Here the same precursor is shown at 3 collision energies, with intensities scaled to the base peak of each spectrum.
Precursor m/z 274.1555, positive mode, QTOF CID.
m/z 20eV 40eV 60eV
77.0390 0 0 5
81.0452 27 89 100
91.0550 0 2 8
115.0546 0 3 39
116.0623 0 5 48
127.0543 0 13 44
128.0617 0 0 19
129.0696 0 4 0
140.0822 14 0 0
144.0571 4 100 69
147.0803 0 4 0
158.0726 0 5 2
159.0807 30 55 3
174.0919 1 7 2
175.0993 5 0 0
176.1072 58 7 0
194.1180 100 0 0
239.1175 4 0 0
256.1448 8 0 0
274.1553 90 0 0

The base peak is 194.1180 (C11H16NO2+) when the collision energy is low and 81.0452 (C4H5N2+) when it is high.
ADDUCT	[M+H]+
FRAGMENTS	194.1180 C11H16NO2+; 176.1072 C11H14NO+; 159.0807 C11H11O+; 140.0822 C6H10N3O+; 128.0617 C10H8+; 127.0543 C10H7+; 116.0623 C9H8+; 115.0546 C9H7+
FORMULA	C15H19N3O2
SMILES	COc1cccc(C2CC(O)CN2Cc2c[nH]cn2)c1
